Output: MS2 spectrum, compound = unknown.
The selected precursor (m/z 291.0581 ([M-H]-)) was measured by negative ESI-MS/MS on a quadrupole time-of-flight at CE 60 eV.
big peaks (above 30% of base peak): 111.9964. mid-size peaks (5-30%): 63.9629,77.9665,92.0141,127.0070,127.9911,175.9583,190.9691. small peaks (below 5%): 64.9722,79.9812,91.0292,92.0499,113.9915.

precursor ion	C11H16ClN2O3S-
formula	C11H17ClN2O3S
smiles	c1ncc(Cl)cc1S(=O)(=O)NC(CO)C(C)CC
